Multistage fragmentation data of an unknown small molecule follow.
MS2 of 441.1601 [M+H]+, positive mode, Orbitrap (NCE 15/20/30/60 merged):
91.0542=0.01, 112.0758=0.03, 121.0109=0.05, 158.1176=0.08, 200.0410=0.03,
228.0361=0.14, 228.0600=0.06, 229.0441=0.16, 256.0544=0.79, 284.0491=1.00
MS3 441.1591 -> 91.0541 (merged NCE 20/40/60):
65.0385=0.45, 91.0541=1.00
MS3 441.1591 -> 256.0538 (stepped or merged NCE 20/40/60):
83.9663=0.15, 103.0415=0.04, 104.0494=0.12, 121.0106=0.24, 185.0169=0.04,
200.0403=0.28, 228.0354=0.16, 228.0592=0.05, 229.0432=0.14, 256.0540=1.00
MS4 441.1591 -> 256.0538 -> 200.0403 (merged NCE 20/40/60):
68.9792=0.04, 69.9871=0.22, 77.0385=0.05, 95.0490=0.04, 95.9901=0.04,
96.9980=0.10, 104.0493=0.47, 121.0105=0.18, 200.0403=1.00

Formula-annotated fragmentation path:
C22H25N4O4S+ -(C15H18N4O4S)-> C7H7+
C22H25N4O4S+ -(C9H15NO3)-> C13H10N3OS+
1. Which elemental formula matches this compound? C22H24N4O4S
2. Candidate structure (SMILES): c1ccc(-c2nc3c(=O)n(CC(=O)N4CCC(C(=O)OCC)CC4)nc(C)c3s2)cc1
3. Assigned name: ETHYL 1-(2-{7-METHYL-4-OXO-2-PHENYL-4H,5H-[1,3]THIAZOLO[4,5-D]PYRIDAZIN-5-YL}ACETYL)PIPERIDINE-4-CARBOXYLATE
